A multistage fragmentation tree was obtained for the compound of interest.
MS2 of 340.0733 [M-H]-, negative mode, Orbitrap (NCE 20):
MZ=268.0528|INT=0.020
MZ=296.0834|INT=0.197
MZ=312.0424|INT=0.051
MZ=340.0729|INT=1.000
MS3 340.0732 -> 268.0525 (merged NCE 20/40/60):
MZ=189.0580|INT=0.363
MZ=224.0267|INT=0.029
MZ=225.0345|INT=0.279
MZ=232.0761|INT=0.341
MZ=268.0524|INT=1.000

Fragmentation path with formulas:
C19H15ClNO3- -(C3H4O2)-> C16H11ClNO-
FORMULA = C19H16ClNO3
CLASS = Indoles and derivatives / Indolecarboxylic acids and derivatives
SMILES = c1c(Cl)c(-c2ccc(C3(O)CCC3)cc2)cc2c(C(=O)O)c[nH]c12
